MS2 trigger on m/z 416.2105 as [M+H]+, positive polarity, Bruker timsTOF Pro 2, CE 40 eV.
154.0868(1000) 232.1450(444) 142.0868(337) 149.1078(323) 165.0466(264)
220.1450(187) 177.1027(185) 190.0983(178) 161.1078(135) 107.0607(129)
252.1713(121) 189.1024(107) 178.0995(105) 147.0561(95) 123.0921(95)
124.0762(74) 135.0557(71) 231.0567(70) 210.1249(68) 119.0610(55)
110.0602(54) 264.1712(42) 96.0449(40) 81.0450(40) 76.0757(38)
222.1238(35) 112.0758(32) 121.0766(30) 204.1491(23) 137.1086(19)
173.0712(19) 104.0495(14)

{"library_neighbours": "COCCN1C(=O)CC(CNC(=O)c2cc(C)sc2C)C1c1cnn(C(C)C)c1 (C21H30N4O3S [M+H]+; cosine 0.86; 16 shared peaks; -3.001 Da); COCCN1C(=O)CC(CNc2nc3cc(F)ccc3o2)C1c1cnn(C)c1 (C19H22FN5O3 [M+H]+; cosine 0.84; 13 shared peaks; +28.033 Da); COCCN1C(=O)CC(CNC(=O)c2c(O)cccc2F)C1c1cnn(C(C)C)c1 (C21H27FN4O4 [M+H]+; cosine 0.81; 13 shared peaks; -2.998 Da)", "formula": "C21H26FN5O3", "fragments": "232.1450 C13H18N3O+, 149.1078 C9H13N2+, 142.0868 C7H12NO2+", "smiles": "COCCN1C(=O)CC(CNc2nc3cc(F)ccc3o2)C1c1cnn(C(C)C)c1"}
